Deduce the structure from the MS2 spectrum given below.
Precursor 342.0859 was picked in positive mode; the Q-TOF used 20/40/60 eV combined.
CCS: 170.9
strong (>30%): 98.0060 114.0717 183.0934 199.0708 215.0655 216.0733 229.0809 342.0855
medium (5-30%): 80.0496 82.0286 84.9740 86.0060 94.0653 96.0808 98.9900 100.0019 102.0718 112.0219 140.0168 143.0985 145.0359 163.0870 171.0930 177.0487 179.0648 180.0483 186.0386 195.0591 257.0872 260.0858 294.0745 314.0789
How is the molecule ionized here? [M+H]+. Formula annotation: C13H16FN5OS2. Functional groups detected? amide; tertiary amine; pyrrolidine; thiazole. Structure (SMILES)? s1nncc1C(=O)N(C)CC1CC(F)CN1Cc1nccs1.
